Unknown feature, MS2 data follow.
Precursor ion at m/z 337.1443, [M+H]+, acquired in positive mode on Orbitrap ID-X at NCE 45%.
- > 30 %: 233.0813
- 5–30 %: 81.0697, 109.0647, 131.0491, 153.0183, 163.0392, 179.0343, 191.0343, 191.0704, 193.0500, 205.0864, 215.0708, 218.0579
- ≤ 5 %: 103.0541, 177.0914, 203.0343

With [M+H]+ as the ion type, we get M = 337.1443 - 1.0073 = 336.1370.
The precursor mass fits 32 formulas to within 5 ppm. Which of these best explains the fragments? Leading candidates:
C16H23F3O2S -0.2 ppm, 95%
C14H20N6O2S +0.5 ppm, 90%
C18H21FO5 -0.8 ppm, 100%
C21H20O4 +2.6 ppm, 100%
C19H22F2OS +3.2 ppm, 98%
Coverage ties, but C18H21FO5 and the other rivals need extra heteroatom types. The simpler C21H20O4 is right (+2.6 ppm; RDBE 12).
With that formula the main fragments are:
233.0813 C13H13O4+, loss of C8H8
218.0579 C12H10O4+, loss of C9H11
215.0708 C13H11O3+, loss of C8H10O
205.0864 C12H13O3+, loss of C9H8O
193.0500 C10H9O4+, loss of C11H12
191.0704 C11H11O3+, loss of C10H10O
191.0343 C10H7O4+, loss of C11H14
131.0491 C9H7O+, loss of C12H14O3
109.0647 C7H9O+, loss of C14H12O3
Each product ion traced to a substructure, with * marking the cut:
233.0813 *Oc1c(C(*)=O)c(OC)cc2c1C1C(O2)C1(C)C
215.0708 *C(=O)c1c(OC)cc2c(c1*)C1C(O2)C1(C)C
205.0864 *Oc1c(*)c(OC)cc2c1C1C(O2)C1(C)C
131.0491 *C(=O)CC(*)c1ccccc1
Identified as COc1cc2c(c3c1C(=O)CC(c1ccccc1)O3)C1C(O2)C1(C)C (molecular formula C21H20O4).
